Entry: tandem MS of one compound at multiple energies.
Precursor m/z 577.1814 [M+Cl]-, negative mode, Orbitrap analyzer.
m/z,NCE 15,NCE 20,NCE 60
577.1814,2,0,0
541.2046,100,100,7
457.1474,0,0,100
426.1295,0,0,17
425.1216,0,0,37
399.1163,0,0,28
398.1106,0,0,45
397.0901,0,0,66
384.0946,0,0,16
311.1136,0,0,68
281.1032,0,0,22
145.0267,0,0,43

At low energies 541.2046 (C28H28F3N4O4-) dominates the spectrum; 457.1474 (C26H19F2N4O2-) does so at high energies.
Fragments: 541.2046 C28H28F3N4O4-; 457.1474 C26H19F2N4O2-; 398.1106 C24H14F2N3O-; 145.0267 C7H4F3-
Formula: C28H29F3N4O4
Class: Organoheterocyclic compounds > Pyridines and derivatives > Bipyridines and oligopyridines
Smiles: Cc1ncc(NC(=O)c2cccc(C(F)(F)F)c2)cc1-c1cnc(OC2CCOCC2)c(N2CCOCC2)c1
